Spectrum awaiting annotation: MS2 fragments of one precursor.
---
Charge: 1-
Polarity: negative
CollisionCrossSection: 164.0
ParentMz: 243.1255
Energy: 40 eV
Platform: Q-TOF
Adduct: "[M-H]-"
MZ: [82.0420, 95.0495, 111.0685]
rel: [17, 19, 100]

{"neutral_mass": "244.1324", "precursor_ion": "C13H15N4O-", "fragments": "111.0685 C4H7N4-, 82.0420 C3H4N3-", "formula": "C13H16N4O", "rdbe": "8", "groups": "amide; benzene ring", "smiles": "Cc1cccc(CC(=O)NCc2n[nH]c(C)n2)c1"}
